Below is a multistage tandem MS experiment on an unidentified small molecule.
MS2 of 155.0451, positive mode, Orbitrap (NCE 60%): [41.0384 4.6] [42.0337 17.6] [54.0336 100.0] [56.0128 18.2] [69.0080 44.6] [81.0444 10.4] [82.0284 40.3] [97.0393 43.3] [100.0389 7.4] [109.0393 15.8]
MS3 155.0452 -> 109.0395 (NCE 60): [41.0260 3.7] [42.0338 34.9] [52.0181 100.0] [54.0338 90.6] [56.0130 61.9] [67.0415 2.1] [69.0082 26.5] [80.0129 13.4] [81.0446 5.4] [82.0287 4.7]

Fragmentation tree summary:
C6H7N2O3+ -(CH2O2)-> C5H5N2O+
- Give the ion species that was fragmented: [M+H]+
- Elemental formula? C6H6N2O3
- Inferred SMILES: O=C(O)Cn1cccnc1=O
